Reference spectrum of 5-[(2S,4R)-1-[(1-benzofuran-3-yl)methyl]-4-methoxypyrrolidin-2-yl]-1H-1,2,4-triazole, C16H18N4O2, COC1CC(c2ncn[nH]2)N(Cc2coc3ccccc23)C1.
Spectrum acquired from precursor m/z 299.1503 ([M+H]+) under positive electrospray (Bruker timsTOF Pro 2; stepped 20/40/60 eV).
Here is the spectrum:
+++ (over 30%) at m/z 131.050 [C9H7O+].
++ (5 to 30%) at m/z 299.151 [C16H19N4O2+]; 103.055 [C8H7+]; 167.093 [C7H11N4O+]; 77.039 [C6H5+]; 135.067 [C6H7N4+].
+ (up to 5%) at m/z 230.118 [C14H16NO2+].
